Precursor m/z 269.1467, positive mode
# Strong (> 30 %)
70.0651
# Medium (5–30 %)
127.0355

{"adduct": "[M+H]+", "neutral_mass": "268.1387", "formula": "C14H18F2N2O", "precursor_ion": "C14H19F2N2O+", "fragments": "127.0355 C7H5F2+, 70.0651 C4H8N+", "diagnostic_ions": "70.0651 = pyrrolinium (proline/pyrrolidine immonium)", "name": "N-[3-(3,5-difluorophenyl)propyl]pyrrolidine-2-carboxamide", "smiles": "O=C(NCCCc1cc(F)cc(F)c1)C1CCCN1", "instrument": "Bruker timsTOF Pro 2", "collision_energy": "40 eV", "ccs": "157.9"}
